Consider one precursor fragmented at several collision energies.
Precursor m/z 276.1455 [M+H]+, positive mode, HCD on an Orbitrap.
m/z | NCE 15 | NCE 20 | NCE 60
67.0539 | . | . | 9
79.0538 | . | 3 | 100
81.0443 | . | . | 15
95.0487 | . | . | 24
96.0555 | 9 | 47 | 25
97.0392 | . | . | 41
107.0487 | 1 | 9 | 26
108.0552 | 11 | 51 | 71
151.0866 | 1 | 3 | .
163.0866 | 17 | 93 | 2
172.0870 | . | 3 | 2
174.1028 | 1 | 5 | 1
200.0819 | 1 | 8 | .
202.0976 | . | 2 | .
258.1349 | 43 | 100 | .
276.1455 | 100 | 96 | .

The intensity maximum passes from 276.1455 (C13H18N5O2+) at low energy to 79.0538 (C6H7+) at high energy.
{"formula": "C13H17N5O2", "smiles": "Cc1noc(C2CC(O)C(CNc3cnccn3)C2)n1"}
